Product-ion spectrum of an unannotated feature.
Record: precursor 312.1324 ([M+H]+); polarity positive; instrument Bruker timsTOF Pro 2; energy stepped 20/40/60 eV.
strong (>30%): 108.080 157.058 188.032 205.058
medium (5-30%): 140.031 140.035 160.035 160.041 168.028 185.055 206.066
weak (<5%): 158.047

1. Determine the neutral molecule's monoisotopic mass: 311.1245
2. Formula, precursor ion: C15H17F3N3O+
3. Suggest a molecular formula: C15H16F3N3O
4. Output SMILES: Cc1nc(C(F)(F)F)ccc1C(=O)NCc1ccc(C)n1C
5. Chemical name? N-[(1,5-dimethyl-1H-pyrrol-2-yl)methyl]-2-methyl-6-(trifluoromethyl)pyridine-3-carboxamide
